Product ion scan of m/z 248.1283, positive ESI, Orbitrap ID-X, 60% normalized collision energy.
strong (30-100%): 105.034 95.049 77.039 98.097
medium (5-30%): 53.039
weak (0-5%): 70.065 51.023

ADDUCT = [M+H]+
FORMULA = C14H17NO3
GROUPS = carboxylic acid; amide; benzene ring; piperidine
SMILES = CC1(C(=O)O)CCCCN1C(=O)c1ccccc1
